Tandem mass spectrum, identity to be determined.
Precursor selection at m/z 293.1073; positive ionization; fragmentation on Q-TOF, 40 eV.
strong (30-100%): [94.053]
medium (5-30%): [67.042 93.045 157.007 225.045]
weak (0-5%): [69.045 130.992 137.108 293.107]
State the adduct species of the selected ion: [M+H]+. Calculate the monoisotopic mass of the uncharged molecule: 292.0994. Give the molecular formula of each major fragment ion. 225.045 C8H9N4O2S+; 157.007 C5H5N2O2S+; 94.053 C5H6N2+; 93.045 C5H5N2+; 69.045 C3H5N2+. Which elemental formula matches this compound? C13H16N4O2S. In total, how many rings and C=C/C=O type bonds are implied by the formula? 8. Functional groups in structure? aniline nitrogen, sulfonamide, pyridine, pyrazole. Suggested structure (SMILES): O=S(=O)(Nc1cccnc1)c1cnn(C2CCCC2)c1.
